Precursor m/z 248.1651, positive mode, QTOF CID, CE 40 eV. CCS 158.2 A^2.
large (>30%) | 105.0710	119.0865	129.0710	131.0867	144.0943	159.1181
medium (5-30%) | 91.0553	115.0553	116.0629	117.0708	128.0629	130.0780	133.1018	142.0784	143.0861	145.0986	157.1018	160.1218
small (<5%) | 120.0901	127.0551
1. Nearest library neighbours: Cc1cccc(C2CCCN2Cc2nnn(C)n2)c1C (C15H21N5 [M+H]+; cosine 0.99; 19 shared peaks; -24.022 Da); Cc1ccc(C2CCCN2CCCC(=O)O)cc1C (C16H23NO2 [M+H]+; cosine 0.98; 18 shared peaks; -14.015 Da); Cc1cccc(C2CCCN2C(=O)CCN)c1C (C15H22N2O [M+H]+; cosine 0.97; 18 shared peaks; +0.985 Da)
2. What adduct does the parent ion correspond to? [M+H]+
3. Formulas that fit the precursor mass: C8H21N7S (-0.4 ppm), C12H22FNO3 (-2.2 ppm), C15H21NO2 (+2.4 ppm), C10H22ClN5 (+5.9 ppm), C8H18FN7O (+8.6 ppm)
4. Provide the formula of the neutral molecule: C15H21NO2
5. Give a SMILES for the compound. Cc1ccc(C2CCCN2CCC(=O)O)cc1C
